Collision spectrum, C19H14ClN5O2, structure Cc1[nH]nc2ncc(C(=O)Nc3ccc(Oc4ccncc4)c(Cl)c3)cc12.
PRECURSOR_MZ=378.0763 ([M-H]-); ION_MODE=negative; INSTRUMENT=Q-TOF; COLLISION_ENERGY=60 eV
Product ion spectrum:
94.028	28
106.041	81
131.048	32
132.008	41
132.057	71
167.985	999
